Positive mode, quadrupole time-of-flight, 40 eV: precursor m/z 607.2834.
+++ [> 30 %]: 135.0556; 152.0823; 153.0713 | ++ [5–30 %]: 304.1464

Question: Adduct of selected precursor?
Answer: [2M+H]+
Question: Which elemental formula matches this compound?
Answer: C16H18FN3O2
Question: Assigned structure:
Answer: COc1ccc(F)cc1C(C)NC(=O)c1cc2n(n1)CCC2
